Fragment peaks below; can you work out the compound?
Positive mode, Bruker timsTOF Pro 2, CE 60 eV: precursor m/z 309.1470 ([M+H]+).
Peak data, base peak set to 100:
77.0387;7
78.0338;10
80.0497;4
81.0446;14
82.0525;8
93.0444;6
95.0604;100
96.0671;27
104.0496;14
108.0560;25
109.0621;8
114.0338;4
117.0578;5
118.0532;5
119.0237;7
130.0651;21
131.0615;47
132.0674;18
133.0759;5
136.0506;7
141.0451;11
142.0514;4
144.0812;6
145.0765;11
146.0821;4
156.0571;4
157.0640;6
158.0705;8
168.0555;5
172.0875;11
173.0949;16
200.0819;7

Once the [M+H]+ adduct is accounted for, M = 309.1470 - 1.0073 = 308.1397 Da.
Searched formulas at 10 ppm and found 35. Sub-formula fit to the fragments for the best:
C13H17FN6O2 +0.1 ppm, 96%
C14H21N4O2P -1.6 ppm, 96%
C16H16N6O +3.8 ppm, 97%
C13H20N6OS -7.2 ppm, 96%
C15H20N2O5 +8.1 ppm, 93%
Top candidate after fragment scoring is C16H16N6O at +3.8 ppm with RDBE 12.
Fragment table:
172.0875 C10H10N3+, loss of C6H7N3O
141.0451 C9H5N2+, loss of C7H12N4O
108.0560 C5H6N3+, loss of C11H11N3O
95.0604 C5H7N2+, loss of C11H10N4O
82.0525 C4H6N2+, loss of C12H11N4O
81.0446 C4H5N2+, loss of C12H12N4O
78.0338 C5H4N+, loss of C11H13N5O
Product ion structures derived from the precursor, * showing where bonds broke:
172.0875 *c1ccc(-n2nc(C)cc2C)nc1
108.0560 *Nc1ccc(N)nc1
95.0604 *n1nc(C)cc1C
The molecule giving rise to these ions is Cc1cc(C)n(-c2ccc(C(=O)Nc3ccc(N)nc3)cn2)n1 (C16H16N6O).
